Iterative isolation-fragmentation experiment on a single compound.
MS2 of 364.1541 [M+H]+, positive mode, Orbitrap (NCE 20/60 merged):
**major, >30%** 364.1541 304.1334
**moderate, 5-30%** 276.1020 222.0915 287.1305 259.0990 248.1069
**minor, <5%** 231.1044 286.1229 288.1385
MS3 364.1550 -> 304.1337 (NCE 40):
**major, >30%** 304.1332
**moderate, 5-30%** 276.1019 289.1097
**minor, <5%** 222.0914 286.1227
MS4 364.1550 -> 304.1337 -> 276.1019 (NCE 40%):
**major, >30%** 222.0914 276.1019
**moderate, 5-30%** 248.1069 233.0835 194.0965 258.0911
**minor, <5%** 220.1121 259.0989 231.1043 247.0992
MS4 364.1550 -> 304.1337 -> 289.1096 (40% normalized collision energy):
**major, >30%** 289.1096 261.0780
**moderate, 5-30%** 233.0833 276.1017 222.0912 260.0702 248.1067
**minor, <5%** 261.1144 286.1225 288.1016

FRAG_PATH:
C22H22NO4+ -(C2H4O2)-> C20H18NO2+ -(C2H4)-> C18H14NO2+
C22H22NO4+ -(C2H4O2)-> C20H18NO2+ -(CH3)-> C19H15NO2+
FORMULA: C22H21NO4
SMILES: COC(=O)C(O)c1c(C)nc2ccccc2c1-c1ccc2c(c1)CCCO2
